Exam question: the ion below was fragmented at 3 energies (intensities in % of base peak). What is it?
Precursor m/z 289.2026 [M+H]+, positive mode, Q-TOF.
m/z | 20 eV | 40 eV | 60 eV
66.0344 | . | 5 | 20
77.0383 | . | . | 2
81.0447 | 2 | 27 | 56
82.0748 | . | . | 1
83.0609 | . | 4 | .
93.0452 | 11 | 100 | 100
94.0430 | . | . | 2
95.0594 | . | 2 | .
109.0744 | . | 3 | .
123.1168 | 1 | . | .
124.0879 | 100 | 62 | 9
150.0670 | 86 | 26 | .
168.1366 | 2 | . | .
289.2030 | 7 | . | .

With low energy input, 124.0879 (C6H10N3+) is the prominent product ion; with high energy input, 93.0452 (C5H5N2+) is.
1. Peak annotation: 150.0670 C7H8N3O+; 124.0879 C6H10N3+; 93.0452 C5H5N2+; 81.0447 C4H5N2+; 66.0344 C4H4N+
2. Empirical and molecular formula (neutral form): C16H24N4O
3. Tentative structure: CN(Cc1cnccn1)C(=O)NC1CC1C1CCCCC1
4. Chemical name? 3-(2-cyclohexylcyclopropyl)-1-methyl-1-[(pyrazin-2-yl)methyl]urea
